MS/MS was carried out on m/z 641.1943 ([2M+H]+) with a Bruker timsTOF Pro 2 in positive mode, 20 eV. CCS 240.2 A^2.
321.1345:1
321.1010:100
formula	C16H17ClN2O3
rdbe	9
